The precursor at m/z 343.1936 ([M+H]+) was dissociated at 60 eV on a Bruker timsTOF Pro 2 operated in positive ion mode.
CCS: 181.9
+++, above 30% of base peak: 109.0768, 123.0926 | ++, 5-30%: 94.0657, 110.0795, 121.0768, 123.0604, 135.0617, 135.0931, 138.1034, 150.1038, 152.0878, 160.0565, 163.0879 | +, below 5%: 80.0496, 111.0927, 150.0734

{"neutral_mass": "342.1856", "precursor_ion": "C19H24FN4O+", "fragments": "160.0565 C10H7FN+; 135.0617 C9H8F+; 123.0604 C8H8F+", "formula": "C19H23FN4O", "rdbe": "10", "groups": "amide; secondary amine; benzene ring; pyrrolidine; pyrazole; aryl fluoride", "name": "2-[(3R,4S)-4-(1,5-dimethyl-1H-pyrazol-4-yl)pyrrolidine-3-carbonyl]-7-fluoro-1,2,3,4-tetrahydroisoquinoline", "smiles": "Cc1c(C2CNCC2C(=O)N2CCc3ccc(F)cc3C2)cnn1C"}
